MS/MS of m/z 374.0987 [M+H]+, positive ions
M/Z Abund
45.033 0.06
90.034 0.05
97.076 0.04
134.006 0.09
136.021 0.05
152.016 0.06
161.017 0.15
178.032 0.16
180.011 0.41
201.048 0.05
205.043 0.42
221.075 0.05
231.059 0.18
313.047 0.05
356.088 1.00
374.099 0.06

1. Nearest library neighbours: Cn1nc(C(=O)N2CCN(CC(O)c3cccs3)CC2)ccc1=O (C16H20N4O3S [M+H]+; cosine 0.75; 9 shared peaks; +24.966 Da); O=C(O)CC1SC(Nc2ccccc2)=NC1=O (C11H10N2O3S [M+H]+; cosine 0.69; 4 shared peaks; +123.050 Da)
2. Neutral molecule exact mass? 373.0919
3. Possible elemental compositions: C10H20F4NO7P (+0.2 ppm), C10H21ClN5O6P (-1.0 ppm), C18H19N3O2S2 (-1.2 ppm), C18H16FN3O3S (+4.8 ppm); 61 CHNOPSFCl formulas within 5 ppm
4. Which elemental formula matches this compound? C18H19N3O2S2
5. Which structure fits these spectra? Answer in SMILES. O=C(c1nc2ccccc2s1)N1CCN(CC(O)c2cccs2)CC1
6. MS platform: Orbitrap ID-X, MSn scans merged into one pseudo-MS2
7. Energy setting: stepped or merged NCE 15/20/30/40/60
